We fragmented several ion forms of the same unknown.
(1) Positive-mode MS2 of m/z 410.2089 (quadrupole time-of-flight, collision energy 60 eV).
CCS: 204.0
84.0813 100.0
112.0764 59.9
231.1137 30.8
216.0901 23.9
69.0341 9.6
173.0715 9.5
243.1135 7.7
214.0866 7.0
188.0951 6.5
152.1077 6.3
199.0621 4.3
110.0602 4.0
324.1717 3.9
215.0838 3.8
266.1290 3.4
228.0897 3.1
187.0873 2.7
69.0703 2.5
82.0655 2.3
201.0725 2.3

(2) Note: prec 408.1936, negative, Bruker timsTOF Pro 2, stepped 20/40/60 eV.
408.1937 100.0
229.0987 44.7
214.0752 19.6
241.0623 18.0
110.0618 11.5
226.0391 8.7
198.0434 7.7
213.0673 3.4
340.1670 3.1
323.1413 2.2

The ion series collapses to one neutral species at 409.2016 from 410.2089 as [M+H]+, 409.2009 from 408.1936 as [M-H]-.
What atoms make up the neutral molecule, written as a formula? C23H27N3O4
Write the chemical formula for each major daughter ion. from the [M+H]+ precursor, 231.1137 C13H15N2O2+, 216.0901 C12H12N2O2+, 112.0764 C6H10NO+, 84.0813 C5H10N+, 69.0341 C4H5O+
Putative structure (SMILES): COc1cc(OC)cc(-c2cccc(NC(=O)C3CCCN(C(=O)C4CC4)C3)n2)c1
